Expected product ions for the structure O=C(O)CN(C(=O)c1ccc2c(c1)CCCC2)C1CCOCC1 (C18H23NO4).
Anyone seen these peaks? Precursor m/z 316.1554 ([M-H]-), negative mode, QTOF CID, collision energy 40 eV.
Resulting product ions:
strong (>30%): 131.0868 188.1084 186.0924 224.1455
medium (5-30%): 185.0846 270.1504 159.0812 186.1282 187.1129
weak (<5%): 258.1492 270.1594 82.0675 173.0972
Ion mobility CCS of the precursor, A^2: 185.0
